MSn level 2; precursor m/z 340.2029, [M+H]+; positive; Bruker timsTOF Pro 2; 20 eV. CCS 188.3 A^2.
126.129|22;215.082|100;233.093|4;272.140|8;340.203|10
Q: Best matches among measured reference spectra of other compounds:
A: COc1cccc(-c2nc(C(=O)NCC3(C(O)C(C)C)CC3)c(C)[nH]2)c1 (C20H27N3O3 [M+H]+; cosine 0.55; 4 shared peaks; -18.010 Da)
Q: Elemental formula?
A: C20H25N3O2
Q: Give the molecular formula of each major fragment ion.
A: 272.140 C15H18N3O2+; 215.082 C12H11N2O2+; 126.129 C8H16N+
Q: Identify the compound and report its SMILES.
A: c1(OC)cccc(-c2nc(C(=O)N(C3CCCC3)C3CC3)c(C)[nH]2)c1
